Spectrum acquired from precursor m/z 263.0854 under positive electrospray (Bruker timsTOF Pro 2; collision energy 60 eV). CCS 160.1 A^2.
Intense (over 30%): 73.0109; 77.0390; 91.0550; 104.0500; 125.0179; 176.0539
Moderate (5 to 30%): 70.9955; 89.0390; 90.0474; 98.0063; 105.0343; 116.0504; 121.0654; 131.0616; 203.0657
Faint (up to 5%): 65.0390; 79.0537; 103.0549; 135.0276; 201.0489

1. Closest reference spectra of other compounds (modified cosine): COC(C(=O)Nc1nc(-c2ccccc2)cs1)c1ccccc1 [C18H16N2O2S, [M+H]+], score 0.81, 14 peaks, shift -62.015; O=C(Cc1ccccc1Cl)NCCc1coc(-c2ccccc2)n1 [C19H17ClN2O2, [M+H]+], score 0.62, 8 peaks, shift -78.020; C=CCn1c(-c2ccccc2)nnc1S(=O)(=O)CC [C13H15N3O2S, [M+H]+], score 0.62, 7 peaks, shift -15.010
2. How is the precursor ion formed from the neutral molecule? [M+H]+
3. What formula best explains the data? C13H14N2O2S
4. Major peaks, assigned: 125.0179 C5H5N2S+; 104.0500 C7H6N+; 91.0550 C7H7+
5. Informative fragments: 91.0550 = benzyl/tropylium; 77.0390 = phenyl
6. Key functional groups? amide; methoxy; benzene ring; thiazole
7. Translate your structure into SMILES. COC(C(=O)Nc1nc(C)cs1)c1ccccc1
